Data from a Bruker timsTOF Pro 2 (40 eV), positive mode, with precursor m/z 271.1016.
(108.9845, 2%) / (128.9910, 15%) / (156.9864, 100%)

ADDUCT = [M+H]+
NEUTRAL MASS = 270.0935
FORMULA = C13H16ClFN2O
FRAGMENTS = 156.9864 C7H3ClFO+; 128.9910 C6H3ClF+
RDBE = 6
SMILES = NCC1CCN(C(=O)c2ccc(Cl)cc2F)CC1
NAME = 1-[1-(4-chloro-2-fluorobenzoyl)piperidin-4-yl]methanamine
